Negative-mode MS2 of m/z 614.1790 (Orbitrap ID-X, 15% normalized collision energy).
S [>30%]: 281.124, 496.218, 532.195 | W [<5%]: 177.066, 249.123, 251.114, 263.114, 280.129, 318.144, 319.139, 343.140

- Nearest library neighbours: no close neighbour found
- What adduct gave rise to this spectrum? [M+HCOO]-
- Give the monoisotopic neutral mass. 569.1808
- Formulas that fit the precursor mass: C25H33Cl2N5O6 (0.0 ppm), C19H30F2N7O9P (-0.5 ppm), C29H32NO9P (-1.2 ppm), C27H23F4N7O3 (+1.7 ppm), C22H39Cl2F2NO7S (+2.7 ppm); 281 CHNOPSFCl formulas within 5 ppm
- Elemental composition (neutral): C25H33Cl2N5O6
- Sum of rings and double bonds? 11
- Which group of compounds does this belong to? Hybrid peptides
- Biosynthetic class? Amino acids and Peptides > Oligopeptides > Cyclic peptides
- Any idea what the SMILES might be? CCC1NC(=O)C2C(Cl)C(Cl)CN2C(=O)C(CC)NC(=O)CC(c2ccccc2)NC(=O)C(CO)NC1=O
- Name: actinc
- Taxonomic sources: Aster tataricus
